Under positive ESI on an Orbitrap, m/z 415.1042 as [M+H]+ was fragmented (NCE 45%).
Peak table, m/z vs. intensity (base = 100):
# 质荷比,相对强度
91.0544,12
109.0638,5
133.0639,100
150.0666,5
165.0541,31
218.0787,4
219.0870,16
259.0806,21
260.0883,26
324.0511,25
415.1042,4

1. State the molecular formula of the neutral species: C20H16F2N4O2S
2. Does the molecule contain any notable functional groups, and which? aniline nitrogen, sulfonamide, benzene ring, pyridine, aryl fluoride
3. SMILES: Cc1nnc2ccc(S(=O)(=O)N(Cc3ccccc3)c3cc(F)cc(F)c3)cn12
